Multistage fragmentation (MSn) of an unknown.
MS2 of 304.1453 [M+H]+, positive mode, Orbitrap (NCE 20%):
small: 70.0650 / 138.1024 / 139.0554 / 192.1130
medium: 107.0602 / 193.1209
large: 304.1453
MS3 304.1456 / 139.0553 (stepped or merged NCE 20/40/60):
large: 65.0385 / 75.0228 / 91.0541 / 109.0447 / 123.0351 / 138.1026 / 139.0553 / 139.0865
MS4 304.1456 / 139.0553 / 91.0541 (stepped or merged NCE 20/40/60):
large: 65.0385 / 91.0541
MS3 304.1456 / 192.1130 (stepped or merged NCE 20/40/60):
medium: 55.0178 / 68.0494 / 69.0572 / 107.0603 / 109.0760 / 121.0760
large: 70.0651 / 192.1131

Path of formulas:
C16H19FN3O2+, minus C8H11N3O gives C8H8FO+, minus CHFO gives C7H7+
C16H19FN3O2+, minus C6H5FO gives C10H14N3O+
1. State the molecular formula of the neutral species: C16H18FN3O2
2. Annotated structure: CC(Oc1ccccc1F)C(=O)N1CC(Cn2ccnc2)C1
